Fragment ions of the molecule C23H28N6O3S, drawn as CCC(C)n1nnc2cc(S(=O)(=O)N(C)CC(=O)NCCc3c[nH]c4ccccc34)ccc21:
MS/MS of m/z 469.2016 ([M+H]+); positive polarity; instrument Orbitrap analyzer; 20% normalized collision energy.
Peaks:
469.2014, 57% "C23H29N6O3S+" | 326.1284, 11% "C13H20N5O3S+" | 281.1072, 10% | 256.0753, 24% | 214.1341, 19% "C13H16N3+" | 171.0918, 4% "C11H11N2+" | 144.0807, 100% "C10H10N+" | 44.0494, 5% "C2H6N+"
